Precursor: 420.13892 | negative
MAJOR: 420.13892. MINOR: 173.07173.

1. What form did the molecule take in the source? [M-H]-
2. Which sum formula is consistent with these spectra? C23H23N3O3S
3. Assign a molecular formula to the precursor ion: C23H22N3O3S-
4. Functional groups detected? amide; lactam; benzene ring; thiazole
5. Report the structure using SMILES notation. CCN1C(=O)COc2ccc(-c3nc(NC(=O)CCc4ccccc4)sc3C)cc21
6. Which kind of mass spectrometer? Orbitrap ID-X
7. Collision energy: NCE 20%
